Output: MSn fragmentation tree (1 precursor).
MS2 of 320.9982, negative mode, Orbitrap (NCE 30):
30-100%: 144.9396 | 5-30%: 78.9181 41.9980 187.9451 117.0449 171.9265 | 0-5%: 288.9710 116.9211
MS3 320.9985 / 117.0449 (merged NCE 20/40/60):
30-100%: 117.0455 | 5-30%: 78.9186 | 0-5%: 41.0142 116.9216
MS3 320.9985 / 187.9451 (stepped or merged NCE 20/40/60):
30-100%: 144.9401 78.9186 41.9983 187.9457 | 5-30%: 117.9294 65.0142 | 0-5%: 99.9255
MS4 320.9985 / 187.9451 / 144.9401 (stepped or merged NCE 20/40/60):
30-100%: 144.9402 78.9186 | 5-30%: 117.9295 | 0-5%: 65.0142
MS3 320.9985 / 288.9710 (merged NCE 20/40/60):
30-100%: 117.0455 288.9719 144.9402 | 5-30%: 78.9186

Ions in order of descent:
C12H10BrN4O2-, minus C5H5BrN2O2 gives C7H5N2-
C12H10BrN4O2-, minus C8H7NO gives C4H3BrN3O-, minus CHNO gives C3H2BrN2-
C12H10BrN4O2-, minus CH4O gives C11H6BrN4O-
Question: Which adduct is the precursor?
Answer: [M-H]-
Question: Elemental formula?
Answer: C12H11BrN4O2
Question: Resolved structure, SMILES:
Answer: COc1ccccc1C=NNC(=O)c1[nH]ncc1Br
Question: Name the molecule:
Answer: 4-bromo-N'-(2-methoxybenzylidene)-1H-pyrazole-5-carbohydrazide
